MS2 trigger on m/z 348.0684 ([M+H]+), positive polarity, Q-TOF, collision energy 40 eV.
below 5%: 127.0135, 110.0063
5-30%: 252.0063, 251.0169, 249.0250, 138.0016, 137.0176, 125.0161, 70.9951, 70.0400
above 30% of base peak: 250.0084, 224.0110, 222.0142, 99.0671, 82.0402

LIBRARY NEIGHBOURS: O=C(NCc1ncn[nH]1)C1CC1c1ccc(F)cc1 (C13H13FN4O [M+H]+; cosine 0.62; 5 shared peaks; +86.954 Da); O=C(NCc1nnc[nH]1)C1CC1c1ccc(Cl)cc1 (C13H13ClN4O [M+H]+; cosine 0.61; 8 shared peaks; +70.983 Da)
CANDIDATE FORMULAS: C15H14ClN5OS (+1.1 ppm), C15H16F3NOS2 (-4.1 ppm), C11H14ClN5O6 (-6.2 ppm); 101 CHNOPSFCl formulas within 10 ppm
FORMULA: C15H14ClN5OS
SMILES: O=C(Cc1csc(Cc2cccc(Cl)c2)n1)NCc1nnc[nH]1
